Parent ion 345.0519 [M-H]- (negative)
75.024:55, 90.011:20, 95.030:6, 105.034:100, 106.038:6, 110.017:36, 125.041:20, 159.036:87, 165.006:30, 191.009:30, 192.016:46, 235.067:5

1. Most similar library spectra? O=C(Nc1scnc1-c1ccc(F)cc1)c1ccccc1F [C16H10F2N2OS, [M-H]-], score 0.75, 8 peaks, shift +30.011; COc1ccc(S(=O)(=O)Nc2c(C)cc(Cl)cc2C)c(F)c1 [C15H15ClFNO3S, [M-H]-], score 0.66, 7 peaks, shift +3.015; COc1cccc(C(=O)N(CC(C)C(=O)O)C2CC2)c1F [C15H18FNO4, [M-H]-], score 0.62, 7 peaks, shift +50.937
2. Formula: C17H12F2N2O2S
3. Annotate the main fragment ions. 192.016 C9H5FN2S-, 191.009 C9H4FN2S-, 110.017 C6H3FO-, 105.034 C7H5O-, 75.024 C6H3-
4. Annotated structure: COc1ccc(C(=O)Nc2scnc2-c2ccc(F)cc2)c(F)c1
5. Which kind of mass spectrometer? Bruker timsTOF Pro 2
6. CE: 60 eV
7. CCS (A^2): 176.6
